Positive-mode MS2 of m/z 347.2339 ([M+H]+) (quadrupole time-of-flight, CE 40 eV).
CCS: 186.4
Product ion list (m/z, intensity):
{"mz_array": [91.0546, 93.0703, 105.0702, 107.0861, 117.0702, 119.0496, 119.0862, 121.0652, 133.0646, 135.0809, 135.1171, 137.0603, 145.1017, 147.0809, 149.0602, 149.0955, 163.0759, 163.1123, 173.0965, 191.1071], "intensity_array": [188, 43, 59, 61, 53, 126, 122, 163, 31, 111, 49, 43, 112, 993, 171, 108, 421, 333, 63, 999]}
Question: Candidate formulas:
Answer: C20H30N2O3 (+2.8 ppm), C15H28F2N6O (-7.6 ppm), C25H30O (-8.8 ppm); 20 CHNOPSFCl formulas within 10 ppm
Question: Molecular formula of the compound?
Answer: C20H30N2O3
Question: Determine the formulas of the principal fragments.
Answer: 191.1071 C12H15O2+; 163.0759 C10H11O2+; 147.0809 C10H11O+
Question: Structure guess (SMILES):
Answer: CCOc1cc2c(cc1CN1CCC(C(=O)N(C)C)CC1)OC(C)C2
